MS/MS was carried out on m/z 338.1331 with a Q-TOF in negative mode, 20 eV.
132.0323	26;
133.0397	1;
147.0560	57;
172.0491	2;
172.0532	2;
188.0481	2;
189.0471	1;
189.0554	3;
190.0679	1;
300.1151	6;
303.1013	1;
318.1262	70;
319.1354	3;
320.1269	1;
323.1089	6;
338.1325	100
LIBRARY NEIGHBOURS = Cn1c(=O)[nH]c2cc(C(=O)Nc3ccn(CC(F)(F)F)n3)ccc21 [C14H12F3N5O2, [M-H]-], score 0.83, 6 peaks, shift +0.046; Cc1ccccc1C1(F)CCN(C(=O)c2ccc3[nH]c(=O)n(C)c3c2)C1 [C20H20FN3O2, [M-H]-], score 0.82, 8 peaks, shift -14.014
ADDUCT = [M-H]-
NEUTRAL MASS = 339.1394
FORMULA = C16H19F2N3O3
PRECURSOR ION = C16H18F2N3O3-
RDBE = 8
SMILES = COc1cccn2ncc(C(=O)NCC3(O)CCC(F)(F)CC3)c12
